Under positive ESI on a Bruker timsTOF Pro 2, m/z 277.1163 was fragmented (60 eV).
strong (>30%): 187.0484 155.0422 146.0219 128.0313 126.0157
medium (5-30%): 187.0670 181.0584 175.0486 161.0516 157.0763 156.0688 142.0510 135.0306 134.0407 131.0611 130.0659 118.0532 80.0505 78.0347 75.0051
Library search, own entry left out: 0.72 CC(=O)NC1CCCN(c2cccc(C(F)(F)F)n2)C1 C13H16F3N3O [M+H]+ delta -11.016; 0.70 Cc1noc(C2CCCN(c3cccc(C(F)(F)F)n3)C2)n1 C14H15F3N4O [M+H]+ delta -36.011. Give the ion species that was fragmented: [M+H]+. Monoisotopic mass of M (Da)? 276.1086. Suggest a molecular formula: C12H15F3N2O2. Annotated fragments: 187.0484 C8H6F3N2+, 175.0486 C7H6F3N2+, 157.0763 C10H9N2+, 146.0219 C6H3F3N+, 142.0510 C9H6N2+. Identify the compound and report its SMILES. COC1CC(CO)N(c2cccc(C(F)(F)F)n2)C1.
